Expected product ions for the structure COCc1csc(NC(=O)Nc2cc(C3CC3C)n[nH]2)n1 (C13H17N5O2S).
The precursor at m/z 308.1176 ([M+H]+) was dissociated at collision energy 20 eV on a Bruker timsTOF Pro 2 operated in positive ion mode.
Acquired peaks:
tall, over 30% | 113.018 / 145.044 / 164.083 / 276.093
medium, 5 to 30% | 138.103 / 308.119
short, up to 5% | 122.035
CCS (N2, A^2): 175.7
